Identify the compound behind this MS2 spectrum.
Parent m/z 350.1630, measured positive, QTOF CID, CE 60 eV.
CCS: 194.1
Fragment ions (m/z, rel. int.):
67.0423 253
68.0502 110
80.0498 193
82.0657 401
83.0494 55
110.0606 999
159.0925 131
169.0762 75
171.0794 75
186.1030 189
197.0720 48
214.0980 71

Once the [M+Na]+ adduct is accounted for, M = 350.1630 - 22.9892 = 327.1738 Da.
Elemental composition C19H22FN3O (-2.8 ppm, RDBE 10), picked from 30 formulas within 10 ppm.
Taking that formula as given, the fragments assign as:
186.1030 C11H12N3+, loss of C8H10FNaO
110.0606 C6H8NO+, loss of C13H14FN2Na
83.0494 C5H7O+, loss of C14H15FN3Na
82.0657 C5H8N+, loss of C14H14FN2NaO
80.0498 C5H6N+, loss of C14H16FN2NaO
68.0502 C4H6N+, loss of C15H16FN2NaO
67.0423 C4H5N+, loss of C15H17FN2NaO
The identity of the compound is Cc1ccc(CN(C)C(=O)NC2CCCc3ccc(F)cc32)nc1, formula C19H22FN3O.
